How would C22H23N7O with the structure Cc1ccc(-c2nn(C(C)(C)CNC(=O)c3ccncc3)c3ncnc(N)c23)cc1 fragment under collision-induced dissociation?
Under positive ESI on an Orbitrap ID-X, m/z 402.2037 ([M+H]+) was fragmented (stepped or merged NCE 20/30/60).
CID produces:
tall (over 30%): [226.109]
medium (5 to 30%): [177.103, 402.204, 106.029, 209.083]
short (up to 5%): [199.098, 149.108, 154.065]
